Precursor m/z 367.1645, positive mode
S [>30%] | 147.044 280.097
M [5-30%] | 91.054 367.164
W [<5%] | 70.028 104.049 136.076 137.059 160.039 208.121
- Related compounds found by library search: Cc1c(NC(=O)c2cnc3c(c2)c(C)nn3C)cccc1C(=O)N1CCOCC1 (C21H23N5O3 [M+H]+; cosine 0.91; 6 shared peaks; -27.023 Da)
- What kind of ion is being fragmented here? [M+H]+
- Exact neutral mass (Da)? 366.1580
- Candidate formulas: C18H26ClF3O2 (-0.3 ppm), C21H22N2O4 (-2.0 ppm), C12H21F3N8S (+2.8 ppm); 39 CHNOPSFCl formulas within 5 ppm
- Molecular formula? C21H22N2O4
- Top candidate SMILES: c1cc2c(cc1C(=O)Nc1cccc(C(=O)N3CCOCC3)c1C)CCO2
- MS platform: Orbitrap ID-X
- Which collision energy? stepped or merged NCE 15/20/60
